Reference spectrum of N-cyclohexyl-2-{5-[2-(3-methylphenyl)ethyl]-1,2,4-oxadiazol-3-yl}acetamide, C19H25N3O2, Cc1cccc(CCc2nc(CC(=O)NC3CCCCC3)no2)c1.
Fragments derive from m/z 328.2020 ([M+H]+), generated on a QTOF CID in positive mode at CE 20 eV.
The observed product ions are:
abundant (30-100%): 246.125 [C13H16N3O2+]; 328.203 [C19H26N3O2+]
less abundant (5-30%): 203.119 [C12H15N2O+]; 228.114 [C13H14N3O+]; 229.098 [C13H13N2O2+]
low abundance (0-5%): 83.086 [C6H11+]; 100.051 [C3H6N3O+]; 119.086 [C9H11+]; 147.081; 201.103 [C12H13N2O+]
Collision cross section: 181.8
